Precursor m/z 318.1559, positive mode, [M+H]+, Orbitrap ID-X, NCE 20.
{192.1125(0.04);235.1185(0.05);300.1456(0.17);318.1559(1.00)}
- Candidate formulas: C13H21F2N5S (+0.2 ppm), C15H19N5O3 (-0.5 ppm), C14H27Cl2F2N (-0.8 ppm), C8H25ClN7O2P (-3.0 ppm); 16 CHNOPSFCl formulas within 5 ppm
- Elemental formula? C15H19N5O3
- formula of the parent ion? C15H20N5O3+
- Give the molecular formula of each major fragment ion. 300.1456 C15H18N5O2+, 235.1185 C11H15N4O2+, 192.1125 C10H14N3O+
- Can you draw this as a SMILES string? Cc1nccc(NC2COCCC2NC(=O)c2cc(C)on2)n1
